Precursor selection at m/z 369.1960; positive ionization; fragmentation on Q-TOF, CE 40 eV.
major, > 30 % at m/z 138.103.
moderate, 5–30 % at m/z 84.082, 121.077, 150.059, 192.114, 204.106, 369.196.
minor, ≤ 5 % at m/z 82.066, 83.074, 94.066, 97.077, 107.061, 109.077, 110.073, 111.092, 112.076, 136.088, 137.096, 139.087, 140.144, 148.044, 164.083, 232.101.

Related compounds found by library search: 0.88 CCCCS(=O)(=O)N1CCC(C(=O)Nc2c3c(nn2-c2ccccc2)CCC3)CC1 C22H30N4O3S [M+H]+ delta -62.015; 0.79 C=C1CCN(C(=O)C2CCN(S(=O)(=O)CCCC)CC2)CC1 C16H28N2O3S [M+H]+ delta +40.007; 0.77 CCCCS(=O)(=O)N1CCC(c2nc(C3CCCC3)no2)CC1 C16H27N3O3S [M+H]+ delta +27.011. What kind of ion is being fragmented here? [M+H]+. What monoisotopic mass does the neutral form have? 368.1882. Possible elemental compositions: C17H28N4O3S (+1.4 ppm), C18H21FN8 (+3.8 ppm), C10H22F6N8 (+4.2 ppm), C21H30ClFO2 (-8.5 ppm), C22H28N2OS (-9.5 ppm); 53 CHNOPSFCl formulas within 10 ppm. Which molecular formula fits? C17H28N4O3S. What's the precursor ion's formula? C17H29N4O3S+. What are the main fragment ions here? 150.059 C5H12NO2S+, 138.103 C7H12N3+, 84.082 C5H10N+. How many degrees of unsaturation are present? 6. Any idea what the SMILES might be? N(C(=O)C1CCN(S(=O)(=O)CCCC)CC1)c1c2c(nn1C)CCC2.
